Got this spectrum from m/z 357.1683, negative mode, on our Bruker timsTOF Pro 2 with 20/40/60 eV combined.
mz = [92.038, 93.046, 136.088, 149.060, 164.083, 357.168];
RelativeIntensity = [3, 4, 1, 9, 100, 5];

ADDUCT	[M-H]-
FORMULA	C17H22N6O3
SMILES	Cc1noc(C2CCCN(C(=O)Nc3ccnc(C(=O)N(C)C)c3)C2)n1
